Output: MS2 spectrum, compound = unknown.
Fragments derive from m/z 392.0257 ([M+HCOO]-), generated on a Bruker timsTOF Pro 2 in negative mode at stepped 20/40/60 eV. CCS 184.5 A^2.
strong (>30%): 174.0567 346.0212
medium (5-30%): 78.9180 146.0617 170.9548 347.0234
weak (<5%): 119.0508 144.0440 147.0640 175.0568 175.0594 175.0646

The [M+HCOO]- assignment implies a neutral mass of 392.0257 - 44.9982 = 347.0275 Da.
Elemental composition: C15H14BrN3O2, +1.6 ppm, RDBE 10.
Fragment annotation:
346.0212 C15H13BrN3O2-, loss of formic acid from the adduct (CH2O2)
174.0567 C10H8NO2-, loss of C6H7BrN2O2
146.0617 C9H8NO-, loss of C7H7BrN2O3
119.0508 C8H7O-, loss of C8H8BrN3O3
78.9180 Br-, loss of C16H15N3O4; bromide
All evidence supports C15H14BrN3O2 with the connectivity CC(Nc1ccc(Br)cn1)c1ccc2c(c1)NC(=O)CO2.
